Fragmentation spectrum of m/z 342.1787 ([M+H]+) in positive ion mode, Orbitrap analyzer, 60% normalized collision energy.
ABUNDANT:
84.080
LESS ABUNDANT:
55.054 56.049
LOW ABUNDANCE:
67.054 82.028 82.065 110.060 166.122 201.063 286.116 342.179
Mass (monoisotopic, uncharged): 341.1715. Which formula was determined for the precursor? C17H23F3N3O+. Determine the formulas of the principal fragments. 84.080 C5H10N+, 56.049 C3H6N+, 55.054 C4H7+. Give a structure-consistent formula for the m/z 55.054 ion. C4H7+. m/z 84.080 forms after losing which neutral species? C12H13F3N2O. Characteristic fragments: 84.080 = tetrahydropyridinium (piperidine type). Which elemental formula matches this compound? C17H22F3N3O. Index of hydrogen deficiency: 7. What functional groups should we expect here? amide; aniline nitrogen; pyridine; piperidine; trifluoromethyl. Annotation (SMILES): CN(c1ncccc1C(F)(F)F)C1CCCN(C(=O)CC2CC2)C1.
